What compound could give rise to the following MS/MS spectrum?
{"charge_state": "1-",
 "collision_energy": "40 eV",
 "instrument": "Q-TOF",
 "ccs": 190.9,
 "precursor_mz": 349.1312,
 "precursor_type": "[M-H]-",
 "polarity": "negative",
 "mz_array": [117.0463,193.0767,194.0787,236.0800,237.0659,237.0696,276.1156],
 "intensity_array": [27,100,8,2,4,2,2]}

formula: C19H18N4O3
smiles: NC(=O)C1COCCN1C(=O)c1ccc(-n2cnc3ccccc32)cc1
